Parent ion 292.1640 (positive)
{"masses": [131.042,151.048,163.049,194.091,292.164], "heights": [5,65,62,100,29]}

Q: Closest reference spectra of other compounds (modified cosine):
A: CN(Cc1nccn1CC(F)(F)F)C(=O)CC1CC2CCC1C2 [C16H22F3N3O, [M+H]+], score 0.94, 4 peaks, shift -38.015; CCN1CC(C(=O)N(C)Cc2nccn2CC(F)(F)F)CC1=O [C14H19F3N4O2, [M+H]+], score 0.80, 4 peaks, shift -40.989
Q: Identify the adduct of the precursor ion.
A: [M+H]+
Q: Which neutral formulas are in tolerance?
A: C8H18FN9O2 (-0.1 ppm), C9H22N7O2P (-1.8 ppm), C13H20F3N3O (+3.0 ppm), C8H21N9OS (-7.7 ppm), C10H21N5O5 (+8.4 ppm); 15 CHNOPSFCl formulas within 10 ppm
Q: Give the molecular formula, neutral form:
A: C13H20F3N3O
Q: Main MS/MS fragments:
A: 194.091 C7H11F3N3+; 163.049 C6H6F3N2+; 151.048 C5H6F3N2+
Q: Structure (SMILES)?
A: CC(C)(C)CC(=O)N(C)Cc1nccn1CC(F)(F)F
Q: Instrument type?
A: Bruker timsTOF Pro 2
Q: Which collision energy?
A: stepped 20/40/60 eV
Q: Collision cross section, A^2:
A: 162.6
